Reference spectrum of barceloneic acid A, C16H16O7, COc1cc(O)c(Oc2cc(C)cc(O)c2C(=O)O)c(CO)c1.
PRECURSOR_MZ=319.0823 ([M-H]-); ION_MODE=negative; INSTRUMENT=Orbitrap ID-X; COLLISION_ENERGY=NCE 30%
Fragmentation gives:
• 260.0676|100 C14H12O5-
• 275.0912|27 C15H15O5-
• 257.0808|8 C15H13O4-
• 123.0450|6 C7H7O2-
• 242.0574|2 C14H10O4-
• 153.0194|2 C7H5O4-
• 273.0755|2 C15H13O5-
